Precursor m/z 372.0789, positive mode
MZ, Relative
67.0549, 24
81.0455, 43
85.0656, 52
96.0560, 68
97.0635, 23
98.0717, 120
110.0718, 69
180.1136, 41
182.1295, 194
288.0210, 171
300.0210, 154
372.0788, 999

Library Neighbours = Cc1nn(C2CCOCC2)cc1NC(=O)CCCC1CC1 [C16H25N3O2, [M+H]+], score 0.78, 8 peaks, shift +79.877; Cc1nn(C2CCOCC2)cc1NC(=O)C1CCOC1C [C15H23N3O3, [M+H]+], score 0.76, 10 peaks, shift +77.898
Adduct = [M+H]+
Candidate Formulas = C13H17N5O4S2 (-1.5 ppm), C15H18ClN3O4S (+2.6 ppm), C13H20ClF2N3OS2 (+3.2 ppm), C10H15F6N3O3S (-6.0 ppm), C11H20Cl2N5O3P (+9.5 ppm); 142 CHNOPSFCl formulas within 10 ppm
Formula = C15H18ClN3O4S
Precursor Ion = C15H19ClN3O4S+
Groups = phenol, sulfonamide, benzene ring, pyrazole, aryl chloride
Name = 3-chloro-2-hydroxy-N-[5-methyl-1-(oxan-4-yl)-1H-pyrazol-4-yl]benzene-1-sulfonamide
Smiles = Cc1c(NS(=O)(=O)c2cccc(Cl)c2O)cnn1C1CCOCC1
Instrument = Bruker timsTOF Pro 2
Collision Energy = 20/40/60 eV combined
Ccs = 178.8
